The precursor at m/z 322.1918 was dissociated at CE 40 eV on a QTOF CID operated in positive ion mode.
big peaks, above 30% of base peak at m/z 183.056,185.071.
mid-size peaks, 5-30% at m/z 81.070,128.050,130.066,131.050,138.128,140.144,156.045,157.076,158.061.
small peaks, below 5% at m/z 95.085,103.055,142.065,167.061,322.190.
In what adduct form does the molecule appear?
[M+H]+
What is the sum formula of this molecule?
C20H23N3O
Please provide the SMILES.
O=C(c1ccccc1-c1cncnc1)N1CCC2(CCCCC2)C1
Compound:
2-[2-(pyrimidin-5-yl)benzoyl]-2-azaspiro[4.5]decane
